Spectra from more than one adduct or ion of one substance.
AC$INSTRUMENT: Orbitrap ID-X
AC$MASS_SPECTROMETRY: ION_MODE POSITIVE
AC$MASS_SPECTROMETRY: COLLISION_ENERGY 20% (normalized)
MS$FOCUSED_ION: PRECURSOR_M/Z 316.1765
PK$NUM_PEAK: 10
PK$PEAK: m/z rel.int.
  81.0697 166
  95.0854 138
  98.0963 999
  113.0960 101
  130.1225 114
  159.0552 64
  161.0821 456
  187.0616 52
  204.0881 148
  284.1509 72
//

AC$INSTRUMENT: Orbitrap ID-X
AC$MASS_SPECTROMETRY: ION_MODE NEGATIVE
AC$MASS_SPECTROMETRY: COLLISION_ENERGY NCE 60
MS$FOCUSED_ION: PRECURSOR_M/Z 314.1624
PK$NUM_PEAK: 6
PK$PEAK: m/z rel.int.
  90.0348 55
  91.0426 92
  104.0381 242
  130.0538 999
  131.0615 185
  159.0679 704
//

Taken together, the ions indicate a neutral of 315.1692 from 316.1765 as [M+H]+, 315.1697 from 314.1624 as [M-H]-.
FORMULA	C16H21N5O2
FRAGMENTS	from the [M-H]- precursor, 159.0679 C8H7N4-; 131.0615 C8H7N2-; 130.0538 C8H6N2-; 104.0381 C6H4N2-; 91.0426 C6H5N-
SMILES	COCCC1(CNC(=O)Nc2cccc(-n3ccnn3)c2)CC1
